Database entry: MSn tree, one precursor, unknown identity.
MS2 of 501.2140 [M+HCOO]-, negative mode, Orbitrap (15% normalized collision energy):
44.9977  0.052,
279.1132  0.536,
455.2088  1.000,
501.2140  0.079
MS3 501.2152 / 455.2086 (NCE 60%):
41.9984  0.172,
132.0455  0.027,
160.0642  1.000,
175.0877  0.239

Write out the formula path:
C28H29N4O5-, minus CH2O2 gives C27H27N4O3-
Q: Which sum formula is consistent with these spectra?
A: C27H28N4O3
Q: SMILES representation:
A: Cc1ccc(CNC(=O)c2cccc(CNC(=O)Nc3ccc4c(c3)CCC(=O)N4C)c2)cc1
